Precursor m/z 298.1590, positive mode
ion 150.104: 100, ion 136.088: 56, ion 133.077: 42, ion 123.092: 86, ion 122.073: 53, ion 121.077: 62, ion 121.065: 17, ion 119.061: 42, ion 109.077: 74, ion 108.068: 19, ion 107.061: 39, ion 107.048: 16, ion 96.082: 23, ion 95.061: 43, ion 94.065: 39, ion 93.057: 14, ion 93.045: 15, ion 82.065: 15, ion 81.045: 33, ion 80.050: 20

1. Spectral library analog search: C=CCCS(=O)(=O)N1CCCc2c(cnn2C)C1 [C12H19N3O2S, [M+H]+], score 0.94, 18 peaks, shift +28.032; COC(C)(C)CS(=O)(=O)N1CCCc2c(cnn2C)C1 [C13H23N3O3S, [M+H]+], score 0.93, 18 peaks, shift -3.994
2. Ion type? [M+H]+
3. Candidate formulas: C11H24FN3O3S (-1.7 ppm), C14H23N3O2S (+2.1 ppm), C11H22ClF2N5 (-4.9 ppm), C11H21F2N3O4 (+5.8 ppm), C10H23N3O7 (-6.3 ppm); 20 CHNOPSFCl formulas within 10 ppm
4. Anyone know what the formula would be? C14H23N3O2S
5. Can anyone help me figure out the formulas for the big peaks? 150.104 C8H12N3+, 123.092 C7H11N2+, 109.077 C6H9N2+
6. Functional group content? sulfonamide; pyrazole
7. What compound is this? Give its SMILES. Cn1ncc2c1CCCN(S(=O)(=O)CCC1CCC1)C2
8. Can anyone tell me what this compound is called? 5-(2-cyclobutylethanesulfonyl)-1-methyl-1H,4H,5H,6H,7H,8H-pyrazolo[4,3-c]azepine
9. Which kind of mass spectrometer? Bruker timsTOF Pro 2
10. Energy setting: 60 eV
11. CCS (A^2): 174.2
